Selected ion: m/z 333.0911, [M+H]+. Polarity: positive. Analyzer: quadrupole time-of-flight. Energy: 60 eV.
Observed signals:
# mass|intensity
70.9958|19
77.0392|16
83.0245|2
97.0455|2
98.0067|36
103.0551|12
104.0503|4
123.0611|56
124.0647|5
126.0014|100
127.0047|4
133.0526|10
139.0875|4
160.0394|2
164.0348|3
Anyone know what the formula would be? C16H16N2O4S
Structure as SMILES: CCOC(=O)c1ccc2c(c1)N(C(=O)c1scnc1C)CCO2
Name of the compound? ethyl 4-(4-methyl-1,3-thiazole-5-carbonyl)-3,4-dihydro-2H-1,4-benzoxazine-6-carboxylate
